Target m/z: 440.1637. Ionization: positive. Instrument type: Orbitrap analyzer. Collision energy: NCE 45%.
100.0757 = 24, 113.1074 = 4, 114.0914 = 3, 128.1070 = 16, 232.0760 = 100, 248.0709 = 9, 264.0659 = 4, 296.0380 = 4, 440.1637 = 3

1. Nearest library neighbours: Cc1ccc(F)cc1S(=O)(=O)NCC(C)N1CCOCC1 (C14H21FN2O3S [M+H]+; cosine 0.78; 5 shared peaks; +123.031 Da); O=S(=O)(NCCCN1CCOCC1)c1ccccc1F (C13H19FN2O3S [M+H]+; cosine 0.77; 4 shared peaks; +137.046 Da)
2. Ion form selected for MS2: [M+H]+
3. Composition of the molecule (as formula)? C23H25N3O4S
4. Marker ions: 100.0757 = methylene-morpholinium
5. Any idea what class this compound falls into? Organoheterocyclic compounds > Isoquinolines and derivatives > Isoquinolones and derivatives
6. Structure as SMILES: O=c1[nH]c2c(c3ccccc13)Cc1cc(S(=O)(=O)NCCCN3CCOCC3)ccc1-2
